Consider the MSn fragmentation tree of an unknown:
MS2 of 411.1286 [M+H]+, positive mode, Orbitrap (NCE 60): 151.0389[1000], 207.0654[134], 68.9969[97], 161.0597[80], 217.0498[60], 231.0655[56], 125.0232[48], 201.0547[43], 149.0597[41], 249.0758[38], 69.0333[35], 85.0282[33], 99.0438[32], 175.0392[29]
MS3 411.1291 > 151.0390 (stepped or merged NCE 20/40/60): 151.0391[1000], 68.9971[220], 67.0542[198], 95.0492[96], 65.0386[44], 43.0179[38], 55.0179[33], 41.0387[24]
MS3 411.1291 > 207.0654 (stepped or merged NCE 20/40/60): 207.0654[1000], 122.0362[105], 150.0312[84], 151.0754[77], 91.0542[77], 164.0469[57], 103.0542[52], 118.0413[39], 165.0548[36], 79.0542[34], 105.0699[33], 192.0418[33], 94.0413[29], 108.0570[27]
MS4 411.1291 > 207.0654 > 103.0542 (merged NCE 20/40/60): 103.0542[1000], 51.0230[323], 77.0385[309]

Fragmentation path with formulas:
C19H23O10+ -(C11H16O7)-> C8H7O3+
C19H23O10+ -(C8H12O6)-> C11H11O4+
Formula	C19H22O10
Np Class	Polyketides; Cyclic polyketides; 2-pyrone derivatives
Smiles	COc1cc(-c2c(C)cc(O)cc2OC2OC(CO)C(O)C(O)C2O)oc(=O)c1
Name	Aloenin
Reported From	Aloe arborescens, Aloe vera, Aloe nyeriensis and 21 more
